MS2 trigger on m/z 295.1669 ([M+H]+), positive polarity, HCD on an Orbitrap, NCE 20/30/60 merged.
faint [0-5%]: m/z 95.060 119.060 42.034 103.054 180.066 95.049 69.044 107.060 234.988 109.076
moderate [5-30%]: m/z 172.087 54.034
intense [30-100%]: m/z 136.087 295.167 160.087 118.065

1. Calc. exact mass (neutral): 294.1593
2. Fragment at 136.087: C7H10N3+
3. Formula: C16H18N6
4. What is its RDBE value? 11
5. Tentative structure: Cc1cc(NCc2nnc(-c3ccccc3)n2C)nc(C)n1
